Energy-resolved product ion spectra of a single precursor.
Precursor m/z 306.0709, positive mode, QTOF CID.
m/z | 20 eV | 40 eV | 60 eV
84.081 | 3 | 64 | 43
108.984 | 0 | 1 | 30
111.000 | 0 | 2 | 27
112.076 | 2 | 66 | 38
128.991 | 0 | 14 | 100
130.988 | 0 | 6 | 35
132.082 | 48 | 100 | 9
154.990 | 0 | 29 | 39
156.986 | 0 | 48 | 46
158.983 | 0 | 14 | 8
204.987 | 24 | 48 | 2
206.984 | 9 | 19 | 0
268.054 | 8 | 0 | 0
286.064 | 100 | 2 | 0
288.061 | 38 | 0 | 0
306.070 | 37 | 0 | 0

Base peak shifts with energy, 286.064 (C13H14ClFNO3+) first, then 128.991 (C6H3ClF+) at the top of the ramp.
Adduct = [M+H]+
Fragments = 286.064 C13H14ClFNO3+; 204.987 C8H4ClF2O2+; 154.990 C7H4ClO2+; 128.991 C6H3ClF+; 112.076 C6H10NO+; 111.000 C6H4Cl+; 108.984 C6H2Cl+; 84.081 C5H10N+
Formula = C13H14ClF2NO3
Smiles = O=C(c1cc(Cl)ccc1OC(F)F)N1CCC(O)CC1
